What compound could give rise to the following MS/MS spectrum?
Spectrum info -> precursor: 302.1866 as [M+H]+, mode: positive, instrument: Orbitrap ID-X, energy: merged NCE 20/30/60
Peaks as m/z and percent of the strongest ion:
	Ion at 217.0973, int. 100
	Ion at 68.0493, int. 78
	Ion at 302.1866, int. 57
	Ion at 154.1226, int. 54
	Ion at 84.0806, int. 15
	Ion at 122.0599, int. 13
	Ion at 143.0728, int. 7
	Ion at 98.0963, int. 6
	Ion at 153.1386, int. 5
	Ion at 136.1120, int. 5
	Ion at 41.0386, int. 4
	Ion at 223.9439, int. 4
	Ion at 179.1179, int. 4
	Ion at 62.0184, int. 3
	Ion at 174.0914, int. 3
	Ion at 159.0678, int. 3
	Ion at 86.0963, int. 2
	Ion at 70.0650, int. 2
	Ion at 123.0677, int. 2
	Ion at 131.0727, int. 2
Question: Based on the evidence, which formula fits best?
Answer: C17H23N3O2
Question: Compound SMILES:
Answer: C1CCCCN1CC#CCNC(=O)Nc1ccc(OC)cc1
